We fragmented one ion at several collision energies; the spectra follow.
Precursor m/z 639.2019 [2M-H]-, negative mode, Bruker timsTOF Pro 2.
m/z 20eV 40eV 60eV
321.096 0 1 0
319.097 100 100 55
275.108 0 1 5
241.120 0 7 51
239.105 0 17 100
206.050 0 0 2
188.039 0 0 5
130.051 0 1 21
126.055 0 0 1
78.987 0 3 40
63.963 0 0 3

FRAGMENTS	241.120 C11H17N2O4-; 239.105 C11H15N2O4-; 130.051 C5H8NO3-; 78.987 CH3O2S-
FORMULA	C12H20N2O6S
SMILES	CS(=O)(=O)N1CCCCC1C(=O)N1CCOC(C(=O)O)C1
